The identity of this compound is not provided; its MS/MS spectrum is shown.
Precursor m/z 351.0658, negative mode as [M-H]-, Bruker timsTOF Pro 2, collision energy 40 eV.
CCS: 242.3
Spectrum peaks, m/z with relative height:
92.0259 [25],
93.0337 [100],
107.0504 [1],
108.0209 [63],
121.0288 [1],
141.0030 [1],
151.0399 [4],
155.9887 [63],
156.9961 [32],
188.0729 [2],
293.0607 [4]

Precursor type [M-H]-; M(neutral) = 351.0658 + 1.0073 = 352.0731 Da.
Taking C15H16N2O6S from the 133 candidates at 10 ppm (+0.5 ppm error, RDBE 9).
Taking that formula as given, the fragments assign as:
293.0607 C13H13N2O4S-, loss of C2H2O2
156.9961 C6H5O3S-, loss of C9H10N2O3
155.9887 C6H4O3S-, loss of C9H11N2O3
151.0399 C8H7O3-, loss of C7H8N2O3S
93.0337 C6H5O-, loss of C9H10N2O5S
92.0259 C6H4O-, loss of C9H11N2O5S
Fragment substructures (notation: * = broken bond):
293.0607 *Oc1ccc(S(=O)(=O)Nc2c(C)noc2C2CC2)cc1
156.9961 *Oc1ccc(S(*)(=O)=O)cc1
155.9887 *Oc1ccc(S(*)(=O)=O)cc1
151.0399 *c1ccc(OCC(=O)O)cc1
Annotation: Cc1noc(C2CC2)c1NS(=O)(=O)c1ccc(OCC(=O)O)cc1, C15H16N2O6S
